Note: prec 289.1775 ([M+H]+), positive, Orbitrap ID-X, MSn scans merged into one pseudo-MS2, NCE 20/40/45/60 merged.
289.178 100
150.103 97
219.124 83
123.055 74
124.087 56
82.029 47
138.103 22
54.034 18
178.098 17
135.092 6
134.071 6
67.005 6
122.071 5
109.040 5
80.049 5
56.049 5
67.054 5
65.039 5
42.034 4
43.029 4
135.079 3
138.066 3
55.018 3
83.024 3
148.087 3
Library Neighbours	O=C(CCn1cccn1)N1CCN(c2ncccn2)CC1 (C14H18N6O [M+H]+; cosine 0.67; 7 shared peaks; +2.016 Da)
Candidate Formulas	C16H23F3O (+0.4 ppm), C14H20N6O (+1.3 ppm), C11H21FN6O2 (-2.7 ppm), C14H28N2S2 (+2.9 ppm), C13H24F4O2 (-3.5 ppm); 7 CHNOPSFCl formulas within 5 ppm
Formula	C14H20N6O
Rdbe	8
Groups	methoxy, piperidine, pyrimidine
Smiles	COc1nc(C)cc(N2CCC(c3nncn3C)CC2)n1
